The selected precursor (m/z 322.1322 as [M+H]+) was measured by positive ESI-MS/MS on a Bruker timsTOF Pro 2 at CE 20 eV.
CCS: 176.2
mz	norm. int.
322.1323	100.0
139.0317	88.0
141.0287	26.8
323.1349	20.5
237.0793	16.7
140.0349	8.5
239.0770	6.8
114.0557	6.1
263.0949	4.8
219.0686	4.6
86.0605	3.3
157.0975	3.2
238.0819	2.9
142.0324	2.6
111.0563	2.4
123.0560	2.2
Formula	C16H20ClN3O2
Precursor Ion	C16H21ClN3O2+
Rdbe	8
Smiles	c1c(OC2COCC2NCc2cc(C)cc(Cl)c2)cnn1C
Name	(3S,4S)-N-[(3-chloro-5-methylphenyl)methyl]-4-[(1-methyl-1H-pyrazol-4-yl)oxy]oxolan-3-amine
